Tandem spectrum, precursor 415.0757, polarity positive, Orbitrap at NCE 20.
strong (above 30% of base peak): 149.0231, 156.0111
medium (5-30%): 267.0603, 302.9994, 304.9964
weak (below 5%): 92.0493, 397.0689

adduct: [M+H]+
neutral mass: 414.0686
fragments: 156.0111 C6H6NO2S+; 149.0231 C8H5O3+; 92.0493 C6H6N+
formula: C20H15FN2O5S
rdbe: 14
groups: carboxylic acid; amide; aniline nitrogen; sulfonamide; benzene ring; aryl fluoride
smiles: O=C(O)c1ccccc1C(=O)Nc1ccc(S(=O)(=O)Nc2ccc(F)cc2)cc1
